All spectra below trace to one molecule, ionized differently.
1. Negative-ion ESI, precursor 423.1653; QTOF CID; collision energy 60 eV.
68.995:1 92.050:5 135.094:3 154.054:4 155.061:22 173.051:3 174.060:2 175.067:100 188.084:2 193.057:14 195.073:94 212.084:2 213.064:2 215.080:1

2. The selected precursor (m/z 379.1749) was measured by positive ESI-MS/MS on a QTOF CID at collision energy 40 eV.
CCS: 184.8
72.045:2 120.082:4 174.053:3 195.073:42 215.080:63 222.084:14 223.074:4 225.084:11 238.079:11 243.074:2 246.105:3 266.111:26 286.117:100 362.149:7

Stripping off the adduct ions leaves 378.1671 from 423.1653 as [M+HCOO]-, 378.1676 from 379.1749 as [M+H]+.
Question: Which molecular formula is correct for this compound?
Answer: C19H21F3N4O
Question: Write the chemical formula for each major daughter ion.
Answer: from the [M+HCOO]- precursor, 195.073 C10H9F2N2-; 193.057 C10H7F2N2-; 175.067 C10H8FN2-; 155.061 C10H7N2-; 92.050 C6H6N-
Question: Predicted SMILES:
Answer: Cc1nc2c(c(C(F)(F)F)n1)CC(C(=O)NCCNc1ccccc1)CC2
